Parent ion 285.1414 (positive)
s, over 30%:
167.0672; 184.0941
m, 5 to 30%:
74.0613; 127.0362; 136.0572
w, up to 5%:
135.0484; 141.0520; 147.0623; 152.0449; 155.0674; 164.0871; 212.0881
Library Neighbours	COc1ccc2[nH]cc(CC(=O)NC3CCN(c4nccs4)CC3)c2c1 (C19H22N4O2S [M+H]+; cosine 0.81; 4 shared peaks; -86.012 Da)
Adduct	[M+H]+
Candidate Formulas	C16H22ClFO (-0.7 ppm), C14H18F2N2O2 (+1.7 ppm), C9H21FN4O3S (+8.0 ppm); 22 CHNOPSFCl formulas within 10 ppm
Formula	C14H18F2N2O2
Fragments	184.0941 C10H12F2N+; 167.0672 C10H9F2+; 164.0871 C10H11FN+; 152.0449 C9H6F2+; 141.0520 C8H7F2+; 127.0362 C7H5F2+; 74.0613 C3H8NO+
Name	2-amino-1-(5,7-difluoro-1-methyl-1,2,3,4-tetrahydroisoquinolin-2-yl)-3-methoxypropan-1-one
Smiles	C1CN(C(=O)C(N)COC)C(C)c2cc(F)cc(F)c21
Instrument	Bruker timsTOF Pro 2
Collision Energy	40 eV
Ccs	167.5
